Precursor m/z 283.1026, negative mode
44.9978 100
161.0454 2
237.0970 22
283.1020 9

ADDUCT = [M+HCOO]-
FORMULA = C9H18O7
FRAGMENTS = 237.0970 C9H17O7-, 44.9978 CHO2-
NEUTRAL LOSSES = CH2O2 (formic acid from the adduct) to 237.0970
CLASS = Organic oxygen compounds / Organooxygen compounds
SMILES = CC(O)COC1OC(CO)C(O)C(O)C1O
INSTRUMENT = Orbitrap ID-X
COLLISION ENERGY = 15% (normalized)
